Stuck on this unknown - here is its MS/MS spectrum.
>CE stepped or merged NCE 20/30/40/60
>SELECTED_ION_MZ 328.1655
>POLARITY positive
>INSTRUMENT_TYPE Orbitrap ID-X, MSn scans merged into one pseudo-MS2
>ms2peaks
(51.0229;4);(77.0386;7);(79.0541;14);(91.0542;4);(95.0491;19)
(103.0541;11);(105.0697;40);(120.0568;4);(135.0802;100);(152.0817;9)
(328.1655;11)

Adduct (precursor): [M+H]+
For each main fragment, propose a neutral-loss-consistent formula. 152.0817 C7H10N3O+, 135.0802 C9H11O+, 120.0568 C8H8O+, 105.0697 C8H9+, 103.0541 C8H7+, 95.0491 C6H7O+, 79.0541 C6H7+, 77.0386 C6H5+
Any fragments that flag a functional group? 91.0542 = benzyl/tropylium, 77.0386 = phenyl
Which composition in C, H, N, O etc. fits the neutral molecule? C18H21N3O3
Total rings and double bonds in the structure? 10
Substructures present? methoxy, benzene ring
Output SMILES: CCCc1nc(-c2noc(CC(C)c3ccccc3OC)n2)co1
So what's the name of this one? 5-[2-(2-methoxyphenyl)propyl]-3-(2-propyl-1,3-oxazol-4-yl)-1,2,4-oxadiazole
